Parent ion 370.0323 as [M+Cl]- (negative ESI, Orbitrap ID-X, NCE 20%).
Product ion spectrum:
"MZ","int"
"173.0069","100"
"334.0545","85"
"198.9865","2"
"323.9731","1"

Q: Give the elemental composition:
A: C16H14FNO4S
Q: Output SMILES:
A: c1cc(S(=O)(=O)CC(=O)Nc2cccc(C(C)=O)c2)ccc1F
